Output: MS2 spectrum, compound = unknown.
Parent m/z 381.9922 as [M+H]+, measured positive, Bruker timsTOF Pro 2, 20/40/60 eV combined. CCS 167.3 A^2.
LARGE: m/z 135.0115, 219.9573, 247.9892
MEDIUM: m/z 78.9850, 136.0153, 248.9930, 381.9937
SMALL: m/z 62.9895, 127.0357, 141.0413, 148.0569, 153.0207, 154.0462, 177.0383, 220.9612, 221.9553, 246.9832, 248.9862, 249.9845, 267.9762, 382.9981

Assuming [M+H]+, subtracting the adduct gives 381.9922 - 1.0073 = 380.9849 Da for the neutral.
Allowing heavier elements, C13H14BrF2NO3S fits at +0.9 ppm (RDBE 6).
Assigned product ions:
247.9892 C9H9BrF2N+, loss of C4H6O3S
219.9573 C7H5BrF2N+, loss of C6H10O3S
135.0115 C4H7O3S+, loss of C9H8BrF2N
78.9850 CH3O2S+, loss of C12H12BrF2NO
Each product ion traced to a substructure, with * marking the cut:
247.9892 *N1CCCc2c(Br)c(F)cc(F)c21
135.0115 *C(=O)C(C)S(C)(=O)=O
78.9850 *S(C)(=O)=O
The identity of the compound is CC(C(=O)N1CCCc2c(Br)c(F)cc(F)c21)S(C)(=O)=O, formula C13H14BrF2NO3S.
